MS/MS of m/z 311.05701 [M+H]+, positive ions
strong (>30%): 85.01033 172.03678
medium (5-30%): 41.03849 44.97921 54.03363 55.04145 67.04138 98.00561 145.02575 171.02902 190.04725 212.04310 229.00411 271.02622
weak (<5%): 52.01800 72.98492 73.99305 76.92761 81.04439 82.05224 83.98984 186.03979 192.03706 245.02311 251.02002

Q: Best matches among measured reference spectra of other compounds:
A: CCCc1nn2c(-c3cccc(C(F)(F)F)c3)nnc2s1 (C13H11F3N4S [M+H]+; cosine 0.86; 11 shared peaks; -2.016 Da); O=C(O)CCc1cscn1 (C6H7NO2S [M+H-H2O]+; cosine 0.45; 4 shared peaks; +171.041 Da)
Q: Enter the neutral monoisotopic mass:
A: 310.0500
Q: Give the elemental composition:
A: C13H9F3N4S
Q: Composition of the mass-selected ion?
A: C13H10F3N4S+
Q: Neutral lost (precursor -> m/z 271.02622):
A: C3H4
Q: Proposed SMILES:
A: FC(F)(F)c1cccc(-c2nnc3sc(C4CC4)nn23)c1
Q: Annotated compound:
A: 6-cyclopropyl-3-[3-(trifluoromethyl)phenyl][1,2,4]triazolo[3,4-b][1,3,4]thiadiazole
Q: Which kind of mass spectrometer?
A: Orbitrap ID-X
Q: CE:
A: NCE 60
